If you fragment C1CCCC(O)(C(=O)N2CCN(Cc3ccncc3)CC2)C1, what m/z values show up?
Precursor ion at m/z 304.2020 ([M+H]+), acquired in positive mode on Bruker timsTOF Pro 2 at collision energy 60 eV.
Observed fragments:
65.0389	4
70.0656	7
77.0388	7
79.0545	36
80.0498	100
81.0703	87
84.0679	3
85.0762	36
92.0498	35
93.0571	14
94.0654	8
99.0810	14
99.0922	9
106.0651	15
135.0914	11
178.1348	5
